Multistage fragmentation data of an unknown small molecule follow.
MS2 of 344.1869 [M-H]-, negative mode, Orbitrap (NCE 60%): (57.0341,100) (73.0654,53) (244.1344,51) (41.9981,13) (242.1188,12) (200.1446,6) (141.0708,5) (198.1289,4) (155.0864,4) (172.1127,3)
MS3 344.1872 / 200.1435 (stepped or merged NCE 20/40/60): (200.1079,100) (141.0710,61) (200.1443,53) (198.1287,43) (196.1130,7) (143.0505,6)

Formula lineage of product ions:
C20H26NO4-, minus C6H8O4 gives C14H18N-
What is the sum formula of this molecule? C20H27NO4
What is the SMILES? CC(C)(C)OC(=O)N1CCC2(CC1)CC(CC(=O)O)c1ccccc12
